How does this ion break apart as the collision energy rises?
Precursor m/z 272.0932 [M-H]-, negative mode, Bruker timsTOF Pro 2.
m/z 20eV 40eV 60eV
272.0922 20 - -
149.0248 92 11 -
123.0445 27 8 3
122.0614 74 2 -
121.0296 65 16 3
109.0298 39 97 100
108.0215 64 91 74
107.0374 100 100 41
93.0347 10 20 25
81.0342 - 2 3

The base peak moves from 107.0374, C6H5NO-, at the lowest energy to 109.0298, C6H5O2-, at the highest.
So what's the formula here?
C15H15NO4
Name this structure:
2-(2-hydroxyphenoxy)-N-(2-methoxyphenyl)acetamide
Structure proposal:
COc1ccccc1NC(=O)COc1ccccc1O
